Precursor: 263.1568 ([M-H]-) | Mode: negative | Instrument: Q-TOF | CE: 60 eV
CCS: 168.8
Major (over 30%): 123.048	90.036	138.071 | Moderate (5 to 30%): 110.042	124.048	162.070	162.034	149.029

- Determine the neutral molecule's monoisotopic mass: 264.1638
- Empirical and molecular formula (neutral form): C15H21FN2O
- Interpreted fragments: 162.070 C10H9FN-, 149.029 C8H4FNO-, 138.071 C8H9FN-, 123.048 C7H6FN-, 110.042 C6H5FN-
- What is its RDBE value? 6
- Proposed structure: c1cc(NC(=O)C2CCN(C)CC2)cc(CC)c1F
